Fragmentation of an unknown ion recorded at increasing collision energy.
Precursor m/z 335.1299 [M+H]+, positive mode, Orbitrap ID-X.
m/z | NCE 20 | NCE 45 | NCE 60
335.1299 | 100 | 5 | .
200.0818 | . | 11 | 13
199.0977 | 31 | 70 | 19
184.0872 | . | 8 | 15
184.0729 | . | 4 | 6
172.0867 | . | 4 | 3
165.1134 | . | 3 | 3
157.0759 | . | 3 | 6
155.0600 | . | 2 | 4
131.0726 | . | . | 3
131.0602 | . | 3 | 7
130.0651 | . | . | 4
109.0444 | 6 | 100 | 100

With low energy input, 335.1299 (C19H16FN4O+) is the prominent product ion; with high energy input, 109.0444 (C7H6F+) is.
Question: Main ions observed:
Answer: 199.0977 C11H11N4+; 109.0444 C7H6F+
Question: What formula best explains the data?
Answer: C19H15FN4O
Question: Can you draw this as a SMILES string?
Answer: Cn1nccc1-c1cccc(-c2noc(Cc3ccccc3F)n2)c1
Question: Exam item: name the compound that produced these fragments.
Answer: 5-[(2-FLUOROPHENYL)METHYL]-3-[3-(1-METHYL-1H-PYRAZOL-5-YL)PHENYL]-1,2,4-OXADIAZOLE
